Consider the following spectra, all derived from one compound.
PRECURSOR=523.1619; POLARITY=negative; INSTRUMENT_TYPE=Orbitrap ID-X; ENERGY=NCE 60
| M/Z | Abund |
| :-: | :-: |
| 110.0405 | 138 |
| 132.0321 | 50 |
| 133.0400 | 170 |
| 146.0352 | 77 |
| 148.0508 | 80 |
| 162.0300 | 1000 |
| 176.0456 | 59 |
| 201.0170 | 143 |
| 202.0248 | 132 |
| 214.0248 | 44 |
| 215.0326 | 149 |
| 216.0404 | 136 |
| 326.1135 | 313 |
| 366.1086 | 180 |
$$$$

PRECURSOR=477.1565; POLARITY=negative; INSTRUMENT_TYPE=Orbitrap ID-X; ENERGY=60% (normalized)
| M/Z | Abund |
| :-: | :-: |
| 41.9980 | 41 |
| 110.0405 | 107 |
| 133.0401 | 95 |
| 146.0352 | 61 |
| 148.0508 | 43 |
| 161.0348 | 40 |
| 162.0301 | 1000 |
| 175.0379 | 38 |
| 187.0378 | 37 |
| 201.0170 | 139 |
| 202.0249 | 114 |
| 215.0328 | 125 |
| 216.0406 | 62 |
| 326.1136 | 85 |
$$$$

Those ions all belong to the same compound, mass 478.1637 from 523.1619 as [M+HCOO]-, 478.1638 from 477.1565 as [M-H]-.
1. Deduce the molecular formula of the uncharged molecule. C25H23FN4O5
2. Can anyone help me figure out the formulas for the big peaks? from the [M-H]- precursor, 215.0328 C10H5N3O3-, 202.0249 C9H4N3O3-, 201.0170 C9H3N3O3-, 162.0301 C7H4N3O2-, 110.0405 C6H5FN-
3. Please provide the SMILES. COc1ccc(CCn2c(=O)c3ncccc3n(CC(=O)Nc3ccc(F)cc3)c2=O)cc1OC
